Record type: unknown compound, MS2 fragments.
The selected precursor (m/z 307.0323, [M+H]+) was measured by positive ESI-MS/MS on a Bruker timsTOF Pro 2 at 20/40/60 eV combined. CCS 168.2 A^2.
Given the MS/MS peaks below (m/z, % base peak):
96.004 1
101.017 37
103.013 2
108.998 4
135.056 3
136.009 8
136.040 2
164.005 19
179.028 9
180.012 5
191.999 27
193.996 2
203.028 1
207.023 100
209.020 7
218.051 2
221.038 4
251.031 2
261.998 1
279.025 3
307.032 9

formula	C12H10N4O2S2
groups	amide, methoxy, benzene ring, thiazole
smiles	COc1ccc2nc(NC(=O)c3snnc3C)sc2c1
